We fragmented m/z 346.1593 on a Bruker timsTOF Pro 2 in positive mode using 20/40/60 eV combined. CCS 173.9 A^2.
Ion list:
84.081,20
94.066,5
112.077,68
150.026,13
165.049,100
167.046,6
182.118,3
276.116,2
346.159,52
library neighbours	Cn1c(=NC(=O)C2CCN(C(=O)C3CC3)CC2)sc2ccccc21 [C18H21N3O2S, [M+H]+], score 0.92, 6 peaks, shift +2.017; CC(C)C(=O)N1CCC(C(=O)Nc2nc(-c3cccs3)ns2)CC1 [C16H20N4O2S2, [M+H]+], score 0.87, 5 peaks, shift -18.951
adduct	[M+H]+
formula	C18H23N3O2S
fragments	165.049 C8H9N2S+, 112.077 C6H10NO+, 84.081 C5H10N+
groups	amide; benzene ring; piperidine; thiazole
smiles	C1CC(C(=O)N=c2sc3ccccc3n2C)CCN1C(=O)CCC
